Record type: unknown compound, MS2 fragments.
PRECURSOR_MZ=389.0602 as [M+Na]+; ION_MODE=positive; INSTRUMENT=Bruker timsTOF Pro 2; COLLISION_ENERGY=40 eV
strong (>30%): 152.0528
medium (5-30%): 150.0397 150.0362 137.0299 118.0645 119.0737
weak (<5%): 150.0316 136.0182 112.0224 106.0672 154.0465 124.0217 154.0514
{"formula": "C16H18N2O4S2", "smiles": "Cc1cnc(C(NS(=O)(=O)c2cccc3c2OCCO3)C2CC2)s1"}
